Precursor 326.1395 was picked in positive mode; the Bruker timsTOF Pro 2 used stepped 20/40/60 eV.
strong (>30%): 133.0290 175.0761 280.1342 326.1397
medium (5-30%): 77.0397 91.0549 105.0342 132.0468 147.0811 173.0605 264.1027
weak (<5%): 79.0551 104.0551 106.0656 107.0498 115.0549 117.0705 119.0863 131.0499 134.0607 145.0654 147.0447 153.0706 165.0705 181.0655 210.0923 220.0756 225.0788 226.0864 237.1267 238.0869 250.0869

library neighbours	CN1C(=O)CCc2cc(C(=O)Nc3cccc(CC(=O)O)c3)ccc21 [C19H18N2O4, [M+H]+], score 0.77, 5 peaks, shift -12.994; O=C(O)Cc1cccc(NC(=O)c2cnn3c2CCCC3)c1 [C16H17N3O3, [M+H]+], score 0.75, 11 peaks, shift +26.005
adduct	[M+H]+
neutral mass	325.1314
formula	C19H19NO4
fragments	280.1342 C18H18NO2+; 175.0761 C11H11O2+; 173.0605 C11H9O2+; 133.0290 C8H5O2+; 132.0468 C8H6NO+
diagnostic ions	105.0342 = benzoyl; 91.0549 = benzyl/tropylium; 77.0397 = phenyl
smiles	C(C(=O)O)c1cccc(NC(=O)c2cccc3c2OCC3(C)C)c1
